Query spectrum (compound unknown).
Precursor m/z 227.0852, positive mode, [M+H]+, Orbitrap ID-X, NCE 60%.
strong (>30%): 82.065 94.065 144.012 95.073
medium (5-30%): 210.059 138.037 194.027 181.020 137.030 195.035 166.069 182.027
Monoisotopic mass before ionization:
226.0776
Ion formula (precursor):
C10H15N2O2S+
Can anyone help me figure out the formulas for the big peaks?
210.059 C10H12NO2S+, 144.012 C5H6NO2S+, 82.065 C5H8N+
What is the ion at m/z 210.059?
C10H12NO2S+
Parent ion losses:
H3N (ammonia) to 210.059
Deduce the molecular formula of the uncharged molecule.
C10H14N2O2S
How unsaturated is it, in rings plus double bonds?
5
Anyone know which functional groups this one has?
carboxylic acid, secondary amine, piperidine, thiazole
Structural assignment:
Cc1nc(C2CCNCC2)sc1C(=O)O
